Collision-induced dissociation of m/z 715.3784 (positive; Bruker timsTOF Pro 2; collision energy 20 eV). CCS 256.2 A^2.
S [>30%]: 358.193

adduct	[2M+H]+
formula	C20H24FN3O2
precursor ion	C40H49F2N6O4+
